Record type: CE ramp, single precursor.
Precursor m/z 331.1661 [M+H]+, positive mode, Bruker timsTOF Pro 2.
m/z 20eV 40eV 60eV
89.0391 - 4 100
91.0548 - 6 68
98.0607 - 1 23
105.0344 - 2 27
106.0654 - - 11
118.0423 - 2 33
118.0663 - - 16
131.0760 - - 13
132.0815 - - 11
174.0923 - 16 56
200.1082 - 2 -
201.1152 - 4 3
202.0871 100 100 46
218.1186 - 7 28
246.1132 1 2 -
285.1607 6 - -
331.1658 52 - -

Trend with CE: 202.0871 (C12H12NO2+) dominant early, 89.0391 (C7H5+) dominant late.
What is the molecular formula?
C18H22N2O4
Any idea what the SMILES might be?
CC1(C(=O)O)CCN(C(=O)c2ccc(CN3CCCC3=O)cc2)C1
